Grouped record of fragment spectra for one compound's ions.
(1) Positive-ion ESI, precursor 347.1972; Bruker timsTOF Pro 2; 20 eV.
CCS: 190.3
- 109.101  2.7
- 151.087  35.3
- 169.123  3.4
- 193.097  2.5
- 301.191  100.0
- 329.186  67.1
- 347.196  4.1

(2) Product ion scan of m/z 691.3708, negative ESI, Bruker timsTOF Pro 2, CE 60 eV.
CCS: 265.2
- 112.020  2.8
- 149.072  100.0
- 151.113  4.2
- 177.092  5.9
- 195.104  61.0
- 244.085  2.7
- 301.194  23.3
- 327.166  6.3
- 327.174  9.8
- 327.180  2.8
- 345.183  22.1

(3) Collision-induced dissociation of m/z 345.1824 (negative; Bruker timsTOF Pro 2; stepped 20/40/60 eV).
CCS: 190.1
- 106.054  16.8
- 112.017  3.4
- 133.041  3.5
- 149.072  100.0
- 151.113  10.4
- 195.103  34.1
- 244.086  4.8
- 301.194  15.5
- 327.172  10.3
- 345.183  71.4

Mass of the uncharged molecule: 346.1899 from 347.1972 as [M+H]+; 346.1890 from 691.3708 as [2M-H]-; 346.1897 from 345.1824 as [M-H]-.
Q: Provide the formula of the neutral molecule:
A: C19H26N2O4
Q: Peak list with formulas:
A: from the [M+H]+ precursor, 329.186 C19H25N2O3+, 301.191 C18H25N2O2+, 169.123 C10H17O2+, 151.087 C8H11N2O+
Q: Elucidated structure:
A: CC(=O)Nc1ccc(NC(=O)C(C)(CC(=O)O)C2CCCCC2)cc1
Q: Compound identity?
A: 3-cyclohexyl-3-[(4-acetamidophenyl)carbamoyl]-3-methylpropanoic acid
